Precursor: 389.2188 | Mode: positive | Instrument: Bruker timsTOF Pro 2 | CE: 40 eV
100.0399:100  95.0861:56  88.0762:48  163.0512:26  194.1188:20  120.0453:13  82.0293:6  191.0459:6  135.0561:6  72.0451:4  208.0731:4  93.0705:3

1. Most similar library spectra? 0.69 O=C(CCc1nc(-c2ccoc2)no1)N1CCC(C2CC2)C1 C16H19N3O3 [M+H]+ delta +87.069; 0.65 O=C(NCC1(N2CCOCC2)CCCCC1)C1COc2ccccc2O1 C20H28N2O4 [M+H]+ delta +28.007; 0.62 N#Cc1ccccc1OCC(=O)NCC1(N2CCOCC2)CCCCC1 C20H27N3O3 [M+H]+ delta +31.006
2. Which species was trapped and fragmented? [M+H]+
3. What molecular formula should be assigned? C20H28N4O4
4. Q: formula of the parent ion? C20H29N4O4+
5. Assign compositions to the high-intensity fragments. 194.1188 C11H16NO2+; 191.0459 C9H7N2O3+; 163.0512 C8H7N2O2+; 135.0561 C7H7N2O+; 95.0861 C7H11+; 88.0762 C4H10NO+; 82.0293 C4H4NO+; 72.0451 C3H6NO+
6. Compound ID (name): 3-[3-(furan-2-yl)-1,2,4-oxadiazol-5-yl]-N-{[1-(morpholin-4-yl)cyclohexyl]methyl}propanamide
7. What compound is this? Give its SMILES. O=C(CCc1nc(-c2ccco2)no1)NCC1(N2CCOCC2)CCCCC1
